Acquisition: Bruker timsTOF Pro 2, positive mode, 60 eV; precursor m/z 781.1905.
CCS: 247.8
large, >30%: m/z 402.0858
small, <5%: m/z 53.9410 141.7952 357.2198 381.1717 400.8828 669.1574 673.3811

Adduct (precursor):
[2M+Na]+
What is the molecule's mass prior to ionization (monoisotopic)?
379.0991
Formula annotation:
C20H17N3O3S
